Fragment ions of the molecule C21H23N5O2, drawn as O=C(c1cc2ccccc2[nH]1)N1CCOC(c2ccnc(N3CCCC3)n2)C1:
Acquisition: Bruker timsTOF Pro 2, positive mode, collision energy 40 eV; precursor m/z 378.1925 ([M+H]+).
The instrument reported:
116.0497:6 139.0868:4 143.0609:6 144.0450:97 150.0668:9 164.1191:16 180.1136:7 187.0874:100 190.0976:4 192.1137:62 235.1558:53 261.1350:8
CCS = 189.6
